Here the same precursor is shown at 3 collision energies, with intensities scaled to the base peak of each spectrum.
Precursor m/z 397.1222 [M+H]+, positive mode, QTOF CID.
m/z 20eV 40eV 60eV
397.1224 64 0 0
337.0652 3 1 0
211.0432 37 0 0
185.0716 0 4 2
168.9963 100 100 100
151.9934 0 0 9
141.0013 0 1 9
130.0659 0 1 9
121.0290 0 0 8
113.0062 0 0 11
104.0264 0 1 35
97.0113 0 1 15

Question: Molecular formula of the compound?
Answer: C21H20N2O4S
Question: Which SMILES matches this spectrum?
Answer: CC(C)S(=O)(=O)c1ccccc1C(=O)Nc1ccc(Oc2ccccc2)cn1
